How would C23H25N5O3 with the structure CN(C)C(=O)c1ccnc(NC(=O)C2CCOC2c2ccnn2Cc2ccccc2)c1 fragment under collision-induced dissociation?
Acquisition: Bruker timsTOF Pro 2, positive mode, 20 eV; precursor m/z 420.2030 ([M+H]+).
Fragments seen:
strong (>30%): 192.0775 [C9H10N3O2+] 229.1344 [C14H17N2O+] 420.2040 [C23H26N5O3+]
medium (5-30%): 91.0547 [C7H7+] 166.0981 [C8H12N3O+] 255.1133 [C15H15N2O2+] 256.1452 [C15H18N3O+] 282.1244
CCS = 194.8
